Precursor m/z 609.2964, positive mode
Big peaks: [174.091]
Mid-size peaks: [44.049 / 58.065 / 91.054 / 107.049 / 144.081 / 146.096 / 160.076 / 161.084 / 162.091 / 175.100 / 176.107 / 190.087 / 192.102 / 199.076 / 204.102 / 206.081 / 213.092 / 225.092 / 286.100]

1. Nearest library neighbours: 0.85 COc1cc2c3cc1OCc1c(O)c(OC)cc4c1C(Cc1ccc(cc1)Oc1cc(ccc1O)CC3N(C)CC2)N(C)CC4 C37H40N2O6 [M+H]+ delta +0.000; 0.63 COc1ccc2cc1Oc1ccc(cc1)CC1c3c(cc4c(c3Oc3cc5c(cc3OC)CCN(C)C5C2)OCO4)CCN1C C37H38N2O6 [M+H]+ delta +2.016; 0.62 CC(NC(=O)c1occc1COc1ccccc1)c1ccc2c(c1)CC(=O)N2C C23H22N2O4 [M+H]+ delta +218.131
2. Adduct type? [M+H]+
3. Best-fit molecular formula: C37H40N2O6
4. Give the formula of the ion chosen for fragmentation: C37H41N2O6+
5. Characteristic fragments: 107.049 = hydroxybenzyl; 91.054 = benzyl/tropylium
6. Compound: Berbamine
7. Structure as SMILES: COc1cc2c3c(c1OC)Oc1cc4c(cc1OC)CCN(C)C4Cc1ccc(cc1)Oc1cc(ccc1O)CC3N(C)CC2
8. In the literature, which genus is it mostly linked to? Berberis
9. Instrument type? Orbitrap ID-X
10. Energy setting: NCE 60
